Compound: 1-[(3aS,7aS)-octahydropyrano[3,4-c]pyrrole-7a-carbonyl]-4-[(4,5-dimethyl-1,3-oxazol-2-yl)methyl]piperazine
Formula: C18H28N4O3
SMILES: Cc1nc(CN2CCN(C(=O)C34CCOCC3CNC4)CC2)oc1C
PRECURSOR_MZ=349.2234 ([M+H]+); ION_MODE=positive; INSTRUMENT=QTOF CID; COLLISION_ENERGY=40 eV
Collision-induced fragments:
126.0923 100
196.1449 69
110.0610 63
99.0925 49
97.0657 31
87.0920 16
154.0869 14
82.0654 12
98.0847 10
127.0880 10
108.0822 9
235.1447 9
84.0685 6
79.0545 5
94.0662 4
68.0492 4
124.0769 4
111.0920 4
177.1029 4
67.0554 3
